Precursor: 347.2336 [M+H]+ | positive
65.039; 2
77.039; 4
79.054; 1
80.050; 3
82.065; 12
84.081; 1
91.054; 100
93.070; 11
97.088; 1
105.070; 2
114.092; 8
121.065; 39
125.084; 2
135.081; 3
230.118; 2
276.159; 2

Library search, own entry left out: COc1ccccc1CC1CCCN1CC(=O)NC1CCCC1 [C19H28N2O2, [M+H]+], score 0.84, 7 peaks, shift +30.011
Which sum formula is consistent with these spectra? C20H30N2O3
Elucidated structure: COc1ccccc1CCC(=O)N1CC(OC)CC1CN1CCCC1
Instrument: Bruker timsTOF Pro 2
Which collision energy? 60 eV
CCS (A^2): 178.6
